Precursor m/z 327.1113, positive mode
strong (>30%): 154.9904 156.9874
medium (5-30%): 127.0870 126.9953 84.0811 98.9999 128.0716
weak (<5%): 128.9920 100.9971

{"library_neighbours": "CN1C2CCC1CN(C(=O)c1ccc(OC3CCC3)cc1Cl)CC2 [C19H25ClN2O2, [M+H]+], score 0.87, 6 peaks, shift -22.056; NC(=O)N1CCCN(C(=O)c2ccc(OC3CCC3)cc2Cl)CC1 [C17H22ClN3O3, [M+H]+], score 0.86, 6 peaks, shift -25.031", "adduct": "[M+H]+", "neutral_mass": "326.1033", "candidate_formulas": "C15H19ClN2O4 (+2.1 ppm), C13H23FO4S2 (+5.7 ppm), C10H19ClF4N2O3 (+6.1 ppm), C12H19FO9 (+8.3 ppm); 63 CHNOPSFCl formulas within 10 ppm", "formula": "C15H19ClN2O4", "diagnostic_ions": "84.0811 = tetrahydropyridinium (piperidine type)", "smiles": "CCOC(=O)N1CCC(NC(=O)c2ccc(O)c(Cl)c2)CC1", "name": "ethyl 4-(3-chloro-4-hydroxybenzamido)piperidine-1-carboxylate", "instrument": "Bruker timsTOF Pro 2", "collision_energy": "40 eV", "ccs": "177.1"}
